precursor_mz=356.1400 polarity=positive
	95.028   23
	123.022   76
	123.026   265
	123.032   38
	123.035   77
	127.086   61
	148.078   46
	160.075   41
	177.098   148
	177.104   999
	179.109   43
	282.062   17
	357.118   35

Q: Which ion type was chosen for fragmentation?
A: [M+H]+
Q: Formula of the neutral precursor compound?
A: C19H18FN3O3
Q: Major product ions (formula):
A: 160.075 C10H10NO+; 123.026 C7H4FO+
Q: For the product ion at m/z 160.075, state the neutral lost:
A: C9H9FN2O2
Q: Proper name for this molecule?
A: 2-[(3-fluorophenyl)formamido]-N-[4-(2-oxopyrrolidin-1-yl)phenyl]acetamide
Q: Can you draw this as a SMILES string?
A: O=C(CNC(=O)c1cccc(F)c1)Nc1ccc(N2CCCC2=O)cc1
Q: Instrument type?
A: Bruker timsTOF Pro 2
Q: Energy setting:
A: stepped 20/40/60 eV
Q: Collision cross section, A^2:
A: 177.6
